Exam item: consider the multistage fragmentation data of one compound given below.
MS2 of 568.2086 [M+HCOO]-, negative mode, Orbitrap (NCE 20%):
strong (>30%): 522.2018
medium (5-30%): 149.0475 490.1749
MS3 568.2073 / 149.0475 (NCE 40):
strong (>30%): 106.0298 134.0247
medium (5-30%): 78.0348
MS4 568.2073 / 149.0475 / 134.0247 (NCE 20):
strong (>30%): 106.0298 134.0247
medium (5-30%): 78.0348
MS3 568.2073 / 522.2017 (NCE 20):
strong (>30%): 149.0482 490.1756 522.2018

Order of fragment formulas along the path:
C32H30N3O7-, minus C24H23N2O5 gives C8H7NO2-, minus CH3 gives C7H4NO2-
C32H30N3O7-, minus CH2O2 gives C31H28N3O5-
{"formula": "C31H29N3O5", "class": "Organoheterocyclic compounds > Diazanaphthalenes > Benzodiazines", "smiles": "COc1ccc(C2Nc3cccc(O)c3C(=O)N2Cc2ccccc2)cc1COc1ccc(NC(C)=O)cc1"}
